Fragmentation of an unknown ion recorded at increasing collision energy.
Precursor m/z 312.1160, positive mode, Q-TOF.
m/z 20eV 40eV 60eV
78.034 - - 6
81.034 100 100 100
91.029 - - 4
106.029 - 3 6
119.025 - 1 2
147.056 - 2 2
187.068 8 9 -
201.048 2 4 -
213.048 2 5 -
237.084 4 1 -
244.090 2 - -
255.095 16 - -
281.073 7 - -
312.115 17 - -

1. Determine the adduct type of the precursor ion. [M+H]+
2. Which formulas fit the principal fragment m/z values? 81.034 C5H5O+
3. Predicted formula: C14H15F2N3O3
4. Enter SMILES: CN(Cc1ccco1)C(=O)Nc1cccc(OCC(F)F)n1
